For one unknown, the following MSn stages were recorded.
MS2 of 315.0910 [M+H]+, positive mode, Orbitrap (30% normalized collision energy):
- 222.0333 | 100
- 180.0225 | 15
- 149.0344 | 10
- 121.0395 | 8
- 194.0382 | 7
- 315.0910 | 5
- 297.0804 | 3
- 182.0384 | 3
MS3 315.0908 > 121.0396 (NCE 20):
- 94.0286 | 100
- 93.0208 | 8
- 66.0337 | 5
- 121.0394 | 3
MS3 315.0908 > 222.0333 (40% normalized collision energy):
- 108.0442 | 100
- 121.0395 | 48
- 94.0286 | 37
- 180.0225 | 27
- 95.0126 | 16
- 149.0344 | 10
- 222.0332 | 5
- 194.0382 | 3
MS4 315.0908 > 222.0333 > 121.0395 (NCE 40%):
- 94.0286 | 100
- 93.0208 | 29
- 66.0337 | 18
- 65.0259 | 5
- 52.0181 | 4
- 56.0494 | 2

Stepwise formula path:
C15H15N4O2S+ -(C6H7N)-> C9H8N3O2S+
Neutral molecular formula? C15H14N4O2S. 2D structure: O=C(CSc1nnc(-c2ccco2)n1C)Nc1ccccc1.
